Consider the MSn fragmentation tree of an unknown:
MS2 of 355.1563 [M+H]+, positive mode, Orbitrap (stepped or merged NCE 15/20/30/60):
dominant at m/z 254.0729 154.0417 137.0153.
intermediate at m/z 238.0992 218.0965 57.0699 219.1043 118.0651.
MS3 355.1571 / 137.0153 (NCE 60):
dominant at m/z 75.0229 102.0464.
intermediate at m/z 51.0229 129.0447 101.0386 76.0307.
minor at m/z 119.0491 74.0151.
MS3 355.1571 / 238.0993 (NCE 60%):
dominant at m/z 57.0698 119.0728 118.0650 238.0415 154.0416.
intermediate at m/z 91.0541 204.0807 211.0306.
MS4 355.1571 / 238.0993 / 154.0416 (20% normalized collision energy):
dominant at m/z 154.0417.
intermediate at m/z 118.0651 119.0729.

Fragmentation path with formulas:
C21H24ClN2O+, minus C13H18N2O gives C8H6Cl+
C21H24ClN2O+, minus C8H7N gives C13H17ClNO+, minus C5H8O gives C8H9ClN+
Formula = C21H23ClN2O
Smiles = CC(C)CC(=O)NCC(c1ccccc1Cl)c1c[nH]c2ccccc12
